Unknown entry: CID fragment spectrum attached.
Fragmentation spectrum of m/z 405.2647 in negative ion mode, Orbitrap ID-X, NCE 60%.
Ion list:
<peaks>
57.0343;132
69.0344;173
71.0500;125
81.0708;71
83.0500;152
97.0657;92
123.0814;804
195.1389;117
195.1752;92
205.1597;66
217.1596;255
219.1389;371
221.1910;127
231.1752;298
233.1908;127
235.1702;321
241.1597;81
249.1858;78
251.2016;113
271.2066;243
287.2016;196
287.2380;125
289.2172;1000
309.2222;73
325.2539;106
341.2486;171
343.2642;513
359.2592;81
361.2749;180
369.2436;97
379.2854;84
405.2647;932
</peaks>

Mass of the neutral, [M-H]- basis: 405.2647 + 1.0073 = 406.2720 Da
Candidates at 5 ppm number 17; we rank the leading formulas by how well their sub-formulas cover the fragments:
C24H38O5 +0.1 ppm, 96%
C17H38N6O3S -1.6 ppm, 76%
C18H39N4O4P +2.7 ppm, 65%
C17H35FN6O4 +3.9 ppm, 65%
C25H34N4O -3.2 ppm, 49%
The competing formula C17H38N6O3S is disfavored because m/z 287.2380, explained by C24H38O5 as C20H31O-, is not a subformula ion of it.
On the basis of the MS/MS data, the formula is C24H38O5 (+0.1 ppm; 6 rings and double bonds).
Main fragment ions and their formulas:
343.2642 C23H35O2-, loss of CH2O3
289.2172 C19H29O2-, loss of C5H8O3
235.1702 C15H23O2-, loss of C9H14O3
231.1752 C16H23O-, loss of C8H14O4
219.1389 C14H19O2-, loss of C10H18O3
217.1596 C15H21O-, loss of C9H16O4
123.0814 C8H11O-, loss of C16H26O4
Structural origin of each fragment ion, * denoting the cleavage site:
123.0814 *CC1CC(O)CCC1(*)C
Identified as 3alpha,12alpha-Dihydroxy-7-ketocholanic acid (C24H38O5); SMILES: CC(CCC(=O)O)C1CCC2C3C(=O)CC4CC(O)CCC4(C)C3CC(O)C12C
What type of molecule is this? Lipids and lipid-like molecules > Steroids and steroid derivatives
